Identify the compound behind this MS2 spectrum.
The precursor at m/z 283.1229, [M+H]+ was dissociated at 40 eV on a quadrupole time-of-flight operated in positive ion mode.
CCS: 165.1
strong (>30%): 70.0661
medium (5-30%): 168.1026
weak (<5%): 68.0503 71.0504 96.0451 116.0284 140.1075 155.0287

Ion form [M+H]+; neutral M computed as 283.1229 - 1.0073 = 282.1156.
25 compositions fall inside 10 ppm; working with C12H18N4O2S (+2.0 ppm; RDBE 6).
Diagnostic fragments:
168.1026 C9H14NO2+, loss of C3H5N3S
140.1075 C8H14NO+, loss of C4H5N3OS
116.0284 C3H6N3S+, loss of C9H13NO2
70.0661 C4H8N+, loss of C8H11N3O2S; pyrrolinium (proline/pyrrolidine immonium)
Identified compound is 1-butanoyl-N-(3-methyl-1,2,4-thiadiazol-5-yl)pyrrolidine-2-carboxamide; C12H18N4O2S; CCCC(=O)N1CCCC1C(=O)Nc1nc(C)ns1
